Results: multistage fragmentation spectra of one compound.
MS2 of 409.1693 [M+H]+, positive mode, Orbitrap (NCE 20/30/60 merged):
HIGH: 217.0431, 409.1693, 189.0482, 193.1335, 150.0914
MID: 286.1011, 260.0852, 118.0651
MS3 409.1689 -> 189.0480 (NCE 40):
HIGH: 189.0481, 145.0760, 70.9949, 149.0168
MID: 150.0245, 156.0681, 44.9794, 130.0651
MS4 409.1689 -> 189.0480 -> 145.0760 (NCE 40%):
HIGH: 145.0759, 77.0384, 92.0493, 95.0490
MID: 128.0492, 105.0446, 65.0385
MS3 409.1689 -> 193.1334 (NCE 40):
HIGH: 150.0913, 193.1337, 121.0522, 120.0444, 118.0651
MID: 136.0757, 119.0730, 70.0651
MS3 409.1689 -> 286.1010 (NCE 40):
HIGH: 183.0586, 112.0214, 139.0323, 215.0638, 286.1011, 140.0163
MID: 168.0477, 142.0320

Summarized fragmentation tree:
C22H25N4O2S+ -(C12H16N2O2)-> C10H9N2S+ -(CS)-> C9H9N2+
C22H25N4O2S+ -(C11H8N2OS)-> C11H17N2O+
C22H25N4O2S+ -(C7H9NO)-> C15H16N3OS+
Which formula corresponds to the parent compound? C22H24N4O2S
In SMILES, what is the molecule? COc1ccccc1N1CCN(C(=O)Cc2csc(Nc3ccccc3)n2)CC1
